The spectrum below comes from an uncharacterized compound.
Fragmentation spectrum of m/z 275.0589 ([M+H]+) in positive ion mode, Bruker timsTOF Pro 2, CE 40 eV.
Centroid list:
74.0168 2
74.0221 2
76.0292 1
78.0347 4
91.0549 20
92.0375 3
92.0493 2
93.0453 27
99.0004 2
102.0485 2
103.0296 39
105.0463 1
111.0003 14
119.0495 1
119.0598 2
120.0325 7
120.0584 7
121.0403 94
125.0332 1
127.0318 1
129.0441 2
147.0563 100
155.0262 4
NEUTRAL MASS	274.0509
PRECURSOR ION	C14H12ClN2O2+
FRAGMENTS	121.0403 C6H5N2O+; 103.0296 C6H3N2+; 93.0453 C5H5N2+
FORMULA	C14H11ClN2O2
RDBE	10
GROUPS	nitrile; benzene ring; pyridine; aryl chloride
SMILES	N#Cc1cccn(CCOc2ccc(Cl)cc2)c1=O
